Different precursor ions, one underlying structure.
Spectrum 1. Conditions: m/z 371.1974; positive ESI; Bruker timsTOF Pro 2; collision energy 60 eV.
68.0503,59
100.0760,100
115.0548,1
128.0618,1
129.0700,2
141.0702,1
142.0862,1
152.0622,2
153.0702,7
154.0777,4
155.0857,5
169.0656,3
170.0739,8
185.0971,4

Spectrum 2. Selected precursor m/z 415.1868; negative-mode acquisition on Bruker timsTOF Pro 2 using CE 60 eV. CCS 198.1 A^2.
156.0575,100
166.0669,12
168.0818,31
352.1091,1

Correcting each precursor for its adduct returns 370.1901 from 371.1974 as [M+H]+, 370.1886 from 415.1868 as [M+HCOO]-.
{"formula": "C21H26N2O4", "fragments": "from the [M+H]+ precursor, 170.0739 C12H10O+, 155.0857 C12H11+, 153.0702 C12H9+, 100.0760 C5H10NO+, 68.0503 C4H6N+", "smiles": "COc1ccc2ccccc2c1CCNC(=O)C1CC(OC)CN1C(C)=O", "name": "(2R,4S)-1-acetyl-4-methoxy-N-[2-(2-methoxynaphthalen-1-yl)ethyl]pyrrolidine-2-carboxamide"}
